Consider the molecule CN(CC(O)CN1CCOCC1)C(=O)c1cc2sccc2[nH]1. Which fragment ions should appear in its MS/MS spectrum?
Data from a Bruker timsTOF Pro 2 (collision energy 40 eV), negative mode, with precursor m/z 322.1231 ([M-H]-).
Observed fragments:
120.999 [20] = C6H3NS-; 122.007 [94] = C6H4NS-; 148.994 [10] = C7H3NOS-; 165.996 [7]; 178.021 [5] = C8H6N2OS-; 179.028 [18] = C8H7N2OS-; 193.045 [100] = C9H9N2OS-; 304.115 [17] = C15H18N3O2S-
322.125 [3] = C15H20N3O3S-
